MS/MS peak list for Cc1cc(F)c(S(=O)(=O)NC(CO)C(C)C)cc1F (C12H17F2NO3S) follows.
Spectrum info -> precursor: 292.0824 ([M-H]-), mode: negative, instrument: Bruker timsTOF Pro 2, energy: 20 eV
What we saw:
140.0282:248 143.0318:45 173.0080:138 187.9954:62 206.0099:58 229.0201:41 272.0767:999 292.0828:458
Collision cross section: 160.9
